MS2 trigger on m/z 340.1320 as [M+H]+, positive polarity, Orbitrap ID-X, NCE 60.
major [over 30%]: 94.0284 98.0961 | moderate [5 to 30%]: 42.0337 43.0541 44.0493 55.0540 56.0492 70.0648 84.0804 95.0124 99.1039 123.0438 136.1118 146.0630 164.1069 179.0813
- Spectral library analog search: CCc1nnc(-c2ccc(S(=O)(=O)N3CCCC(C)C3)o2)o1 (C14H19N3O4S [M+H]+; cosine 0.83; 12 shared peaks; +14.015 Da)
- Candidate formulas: C12H19F2N3O6 (+1.6 ppm), C15H21N3O4S (-1.6 ppm), C15H27ClFNS2 (-3.0 ppm); 28 CHNOPSFCl formulas within 5 ppm
- What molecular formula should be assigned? C15H21N3O4S
- Major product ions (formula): 179.0813 C9H11N2O2+; 98.0961 C6H12N+; 94.0284 C5H4NO+; 84.0804 C5H10N+; 56.0492 C3H6N+
- Annotated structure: CC1CCN(S(=O)(=O)c2ccc(-c3nnc(C(C)C)o3)o2)CC1
- Identify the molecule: 4-METHYL-1-({5-[5-(PROPAN-2-YL)-1,3,4-OXADIAZOL-2-YL]FURAN-2-YL}SULFONYL)PIPERIDINE
